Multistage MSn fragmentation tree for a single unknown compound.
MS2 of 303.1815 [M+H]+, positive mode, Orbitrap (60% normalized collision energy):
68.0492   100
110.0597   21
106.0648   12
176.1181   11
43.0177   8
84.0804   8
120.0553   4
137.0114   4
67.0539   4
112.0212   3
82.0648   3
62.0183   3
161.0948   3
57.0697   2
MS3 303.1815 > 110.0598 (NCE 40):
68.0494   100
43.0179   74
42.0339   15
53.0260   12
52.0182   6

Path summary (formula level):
C16H23N4O2+ -(C10H15N3O)-> C6H8NO+
Q: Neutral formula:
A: C16H22N4O2
Q: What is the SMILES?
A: C1CC1c1noc(C2CCCN(Cc3c(C)noc3C)C2)n1
